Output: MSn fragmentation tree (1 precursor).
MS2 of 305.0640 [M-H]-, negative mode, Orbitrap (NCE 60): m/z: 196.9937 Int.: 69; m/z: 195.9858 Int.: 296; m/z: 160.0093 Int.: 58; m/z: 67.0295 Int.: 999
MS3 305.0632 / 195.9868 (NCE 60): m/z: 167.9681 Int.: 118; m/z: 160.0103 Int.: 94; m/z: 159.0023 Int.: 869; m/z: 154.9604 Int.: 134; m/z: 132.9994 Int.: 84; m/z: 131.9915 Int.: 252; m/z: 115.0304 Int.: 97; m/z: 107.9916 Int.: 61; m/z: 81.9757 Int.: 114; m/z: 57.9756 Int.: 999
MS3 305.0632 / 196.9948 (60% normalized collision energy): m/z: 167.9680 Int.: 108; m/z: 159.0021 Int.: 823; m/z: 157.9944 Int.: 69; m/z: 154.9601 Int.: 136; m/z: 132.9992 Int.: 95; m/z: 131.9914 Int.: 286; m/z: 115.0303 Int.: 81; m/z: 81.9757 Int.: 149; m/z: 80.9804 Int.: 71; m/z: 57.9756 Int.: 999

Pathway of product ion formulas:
C14H14ClN4S-, minus C6H9N2 gives C8H5ClN2S-
C14H14ClN4S-, minus C6H8N2 gives C8H6ClN2S-
formula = C14H15ClN4S
smiles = Cc1cc(Cl)cc2sc(NCCCn3ccnc3)nc12
